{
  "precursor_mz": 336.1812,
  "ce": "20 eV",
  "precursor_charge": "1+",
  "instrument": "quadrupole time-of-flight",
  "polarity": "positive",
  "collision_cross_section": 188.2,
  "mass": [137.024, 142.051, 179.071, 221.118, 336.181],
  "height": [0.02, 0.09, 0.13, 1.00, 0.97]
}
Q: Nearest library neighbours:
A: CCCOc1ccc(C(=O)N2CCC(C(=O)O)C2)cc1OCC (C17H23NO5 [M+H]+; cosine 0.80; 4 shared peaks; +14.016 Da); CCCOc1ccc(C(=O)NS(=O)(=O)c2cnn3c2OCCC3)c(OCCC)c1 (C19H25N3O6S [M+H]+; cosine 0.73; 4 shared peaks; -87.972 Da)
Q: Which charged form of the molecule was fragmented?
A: [M+H]+
Q: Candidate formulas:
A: C14H21F4N5 (+1.8 ppm), C18H25NO5 (+1.9 ppm), C17H26N3O2P (-7.0 ppm); 28 CHNOPSFCl formulas within 10 ppm
Q: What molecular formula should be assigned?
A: C18H25NO5
Q: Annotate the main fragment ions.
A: 221.118 C13H17O3+, 179.071 C10H11O3+, 142.051 C6H8NO3+
Q: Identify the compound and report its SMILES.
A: CCCOc1ccc(C(=O)N2CCC(C(=O)O)C2)cc1OCCC
